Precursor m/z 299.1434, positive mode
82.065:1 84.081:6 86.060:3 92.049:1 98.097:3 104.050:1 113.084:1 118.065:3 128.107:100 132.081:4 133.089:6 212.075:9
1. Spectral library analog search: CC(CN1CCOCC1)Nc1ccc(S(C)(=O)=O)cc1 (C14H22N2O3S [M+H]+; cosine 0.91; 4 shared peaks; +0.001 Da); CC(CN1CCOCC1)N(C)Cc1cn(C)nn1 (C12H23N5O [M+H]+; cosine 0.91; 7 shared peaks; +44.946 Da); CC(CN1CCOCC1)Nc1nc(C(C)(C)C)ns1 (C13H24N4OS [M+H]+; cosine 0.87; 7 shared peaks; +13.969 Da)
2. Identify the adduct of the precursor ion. [M+H]+
3. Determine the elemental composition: C14H22N2O3S
4. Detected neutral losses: C4H9NO (morpholine) to 212.075
5. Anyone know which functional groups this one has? sulfone; tertiary amine; aniline nitrogen; benzene ring; morpholine
6. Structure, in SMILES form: O=S(C)(=O)c1ccccc1NC(C)CN1CCOCC1
7. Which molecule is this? 2-methanesulfonyl-N-[1-(morpholin-4-yl)propan-2-yl]aniline
8. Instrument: Bruker timsTOF Pro 2
9. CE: 40 eV
10. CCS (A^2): 162.3
